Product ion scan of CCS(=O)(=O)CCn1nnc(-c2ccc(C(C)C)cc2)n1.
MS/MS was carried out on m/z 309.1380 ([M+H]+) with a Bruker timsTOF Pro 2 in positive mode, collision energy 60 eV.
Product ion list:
77.039 ... 12 C6H5+; 90.047 ... 13; 91.055 ... 32 C7H7+; 101.039 ... 13 C8H5+; 103.054 ... 12 C8H7+; 104.050 ... 18; 104.062 ... 9 C8H8+; 115.055 ... 13; 117.058 ... 7; 118.066 ... 14; 119.061 ... 12; 128.050 ... 100; 130.066 ... 67; 131.073 ... 97; 145.076 ... 24; 146.098 ... 51
CCS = 176.7
